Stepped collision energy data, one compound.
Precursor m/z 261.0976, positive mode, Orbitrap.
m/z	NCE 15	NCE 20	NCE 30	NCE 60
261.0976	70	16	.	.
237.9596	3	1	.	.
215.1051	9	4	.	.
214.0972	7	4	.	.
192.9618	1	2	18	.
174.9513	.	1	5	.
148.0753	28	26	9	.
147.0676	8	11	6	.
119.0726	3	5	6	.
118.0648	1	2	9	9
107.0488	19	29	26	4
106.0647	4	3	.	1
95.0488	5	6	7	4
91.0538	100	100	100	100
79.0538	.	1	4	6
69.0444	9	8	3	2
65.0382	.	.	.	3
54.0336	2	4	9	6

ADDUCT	[M+H]+
FRAGMENTS	148.0753 C9H10NO+; 91.0538 C7H7+
FORMULA	C12H12N4O3
SMILES	O=C(Cn1ccnc1[N+](=O)[O-])NCc1ccccc1
NAME	Benznidazole
